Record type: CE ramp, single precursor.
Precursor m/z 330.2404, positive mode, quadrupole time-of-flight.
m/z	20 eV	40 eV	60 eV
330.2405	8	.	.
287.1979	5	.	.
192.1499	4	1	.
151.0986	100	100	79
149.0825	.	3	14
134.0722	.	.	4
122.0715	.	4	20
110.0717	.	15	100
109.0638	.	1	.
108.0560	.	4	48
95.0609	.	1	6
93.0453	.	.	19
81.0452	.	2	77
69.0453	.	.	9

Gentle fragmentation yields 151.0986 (C7H11N4+) as the main ion, while stronger fragmentation makes 110.0717 (C5H8N3+) the main ion.
Anyone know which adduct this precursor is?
[M+H]+
Assign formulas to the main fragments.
151.0986 C7H11N4+; 149.0825 C7H9N4+; 122.0715 C6H8N3+; 110.0717 C5H8N3+; 108.0560 C5H6N3+; 93.0453 C5H5N2+; 81.0452 C4H5N2+
Molecular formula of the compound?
C17H27N7
Identify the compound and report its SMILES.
CN(Cc1nccc(N)n1)CC1CCCN(C)C1c1cnn(C)c1
